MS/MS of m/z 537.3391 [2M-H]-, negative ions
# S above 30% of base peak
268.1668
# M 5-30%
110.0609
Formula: C13H23N3O3
Smiles: C1CN(C(C)C(=O)O)CCN1C(C)C(=O)NC1CC1
Instrument: Bruker timsTOF Pro 2
Collision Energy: 40 eV
Ccs: 227.0
